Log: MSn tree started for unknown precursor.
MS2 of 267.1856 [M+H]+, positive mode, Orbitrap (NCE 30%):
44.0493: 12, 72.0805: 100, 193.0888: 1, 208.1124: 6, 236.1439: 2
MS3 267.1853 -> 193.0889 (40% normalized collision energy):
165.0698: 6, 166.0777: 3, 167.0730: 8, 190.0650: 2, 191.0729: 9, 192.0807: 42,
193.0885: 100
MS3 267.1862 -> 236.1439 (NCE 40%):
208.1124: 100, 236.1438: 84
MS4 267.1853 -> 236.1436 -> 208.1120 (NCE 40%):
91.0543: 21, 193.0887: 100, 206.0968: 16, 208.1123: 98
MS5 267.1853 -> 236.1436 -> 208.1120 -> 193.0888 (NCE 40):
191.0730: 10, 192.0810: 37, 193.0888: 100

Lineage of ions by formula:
C18H23N2+ -(C4H12N)-> C14H11N+
C18H23N2+ -(CH5N)-> C17H18N+ -(C2H4)-> C15H14N+ -(CH3)-> C14H11N+
Top-ranked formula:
C18H22N2
What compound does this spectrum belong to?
desipramine
Give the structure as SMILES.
C(CCNC)N1c2ccccc2CCc2ccccc21
